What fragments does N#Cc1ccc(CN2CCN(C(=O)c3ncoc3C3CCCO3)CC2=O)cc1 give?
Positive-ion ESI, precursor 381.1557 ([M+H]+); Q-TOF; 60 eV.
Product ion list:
65.039  0.25; 80.049  0.22; 81.034  0.11; 82.065  0.32; 92.050  0.37; 93.034  0.50; 96.008  1.00; 110.060  0.14; 116.050  0.40; 120.045  0.53; 138.055  0.22; 148.040  0.19
